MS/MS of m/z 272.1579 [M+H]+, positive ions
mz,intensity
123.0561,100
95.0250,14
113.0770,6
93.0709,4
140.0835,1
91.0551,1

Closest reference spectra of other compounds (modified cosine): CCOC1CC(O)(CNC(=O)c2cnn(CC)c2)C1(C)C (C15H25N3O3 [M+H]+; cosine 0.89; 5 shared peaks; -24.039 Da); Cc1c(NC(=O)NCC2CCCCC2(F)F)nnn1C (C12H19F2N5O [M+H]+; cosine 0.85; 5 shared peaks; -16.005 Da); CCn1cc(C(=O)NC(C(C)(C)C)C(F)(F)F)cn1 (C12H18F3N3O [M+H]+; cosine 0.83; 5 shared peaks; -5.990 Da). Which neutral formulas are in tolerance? C10H20F3N3O2 (-0.5 ppm), C15H23ClFN (+1.2 ppm), C11H24F2NO2P (-2.4 ppm), C13H19F2N3O (+3.7 ppm), C6H16F3N9 (+9.4 ppm); 12 CHNOPSFCl formulas within 10 ppm. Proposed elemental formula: C13H19F2N3O. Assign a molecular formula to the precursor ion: C13H20F2N3O+. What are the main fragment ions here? 123.0561 C6H7N2O+, 113.0770 C7H10F+, 95.0250 C4H3N2O+. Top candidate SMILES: CCn1cnc(C(=O)NC2(C)CCC(F)(F)CC2)c1. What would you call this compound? N-(4,4-difluoro-1-methylcyclohexyl)-1-ethyl-1H-imidazole-4-carboxamide. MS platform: Bruker timsTOF Pro 2. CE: 40 eV. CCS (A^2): 168.6.
